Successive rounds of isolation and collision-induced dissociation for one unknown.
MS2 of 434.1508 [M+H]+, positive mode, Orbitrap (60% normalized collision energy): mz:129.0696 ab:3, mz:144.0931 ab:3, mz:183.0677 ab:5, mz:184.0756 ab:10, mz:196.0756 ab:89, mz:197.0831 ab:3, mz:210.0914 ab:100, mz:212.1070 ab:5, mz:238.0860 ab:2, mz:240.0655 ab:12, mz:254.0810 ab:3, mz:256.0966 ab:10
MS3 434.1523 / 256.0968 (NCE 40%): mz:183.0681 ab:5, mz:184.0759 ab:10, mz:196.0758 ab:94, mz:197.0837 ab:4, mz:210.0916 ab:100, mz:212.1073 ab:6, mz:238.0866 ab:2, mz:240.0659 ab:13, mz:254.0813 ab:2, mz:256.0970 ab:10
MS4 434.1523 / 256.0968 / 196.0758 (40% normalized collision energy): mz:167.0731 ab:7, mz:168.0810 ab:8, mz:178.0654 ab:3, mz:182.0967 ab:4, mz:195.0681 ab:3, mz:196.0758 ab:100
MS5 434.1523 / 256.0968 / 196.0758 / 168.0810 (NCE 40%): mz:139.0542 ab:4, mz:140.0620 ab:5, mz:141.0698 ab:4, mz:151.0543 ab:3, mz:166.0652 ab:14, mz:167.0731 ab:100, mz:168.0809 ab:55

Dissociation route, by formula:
C26H25ClNO3+, minus C11H11Cl gives C15H14NO3+, minus C2H4O2 gives C13H10NO+, minus CO gives C12H10N+
{"formula": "C26H24ClNO3", "smiles": "CC(Oc1ccc2ncc(C=CC(=O)O)c(C3CC3)c2c1)c1c(Cl)cccc1C1CC1"}
